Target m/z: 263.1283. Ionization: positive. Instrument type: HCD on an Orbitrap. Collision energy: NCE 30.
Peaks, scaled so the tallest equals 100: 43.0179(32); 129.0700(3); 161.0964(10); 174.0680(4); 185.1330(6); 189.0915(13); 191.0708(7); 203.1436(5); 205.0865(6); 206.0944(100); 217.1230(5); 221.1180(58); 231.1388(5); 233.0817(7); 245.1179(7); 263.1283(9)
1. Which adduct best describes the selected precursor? [M+H]+
2. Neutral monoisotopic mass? 262.1205
3. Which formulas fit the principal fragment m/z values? 221.1180 C13H17O3+; 206.0944 C12H14O3+; 189.0915 C12H13O2+; 161.0964 C11H13O+; 43.0179 C2H3O+
4. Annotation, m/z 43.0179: C2H3O+
5. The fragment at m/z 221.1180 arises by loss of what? C2H2O
6. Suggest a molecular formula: C15H18O4
7. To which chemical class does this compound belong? Organoheterocyclic compounds > Benzopyrans > 1-benzopyrans
8. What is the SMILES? COc1cc(C(C)=O)c(OC)c2c1OC(C)(C)C=C2
